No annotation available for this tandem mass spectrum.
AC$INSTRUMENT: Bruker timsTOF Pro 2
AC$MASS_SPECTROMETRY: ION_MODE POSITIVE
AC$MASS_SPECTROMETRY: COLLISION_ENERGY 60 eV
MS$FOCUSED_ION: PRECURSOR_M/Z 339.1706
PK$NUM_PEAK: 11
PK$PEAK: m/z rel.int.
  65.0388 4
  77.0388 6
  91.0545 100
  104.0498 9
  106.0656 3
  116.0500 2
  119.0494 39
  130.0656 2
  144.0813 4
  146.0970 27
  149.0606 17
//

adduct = [M+H]+
formula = C20H22N2O3
smiles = COCc1ccccc1C(=O)NC1CCCN(c2ccccc2)C1=O
